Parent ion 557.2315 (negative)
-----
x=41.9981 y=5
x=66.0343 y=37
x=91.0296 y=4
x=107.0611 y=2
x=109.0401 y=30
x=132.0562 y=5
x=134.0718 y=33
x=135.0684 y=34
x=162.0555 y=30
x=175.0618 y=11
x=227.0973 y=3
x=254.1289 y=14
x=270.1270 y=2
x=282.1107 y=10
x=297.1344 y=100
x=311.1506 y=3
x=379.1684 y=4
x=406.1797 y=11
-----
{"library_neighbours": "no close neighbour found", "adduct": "[M-H]-", "formula": "C30H31FN6O4", "diagnostic_ions": "41.9981 = cyanate", "rdbe": "18", "groups": "amide, methoxy, benzene ring, pyrazole, aryl fluoride", "smiles": "COc1c(C)cc(NC(=O)c2nn(Cc3ccc(F)cc3)c3c2CN(C(=O)c2ccc[nH]2)CC3(C)C(N)=O)cc1C", "instrument": "Orbitrap ID-X", "collision_energy": "NCE 60%"}
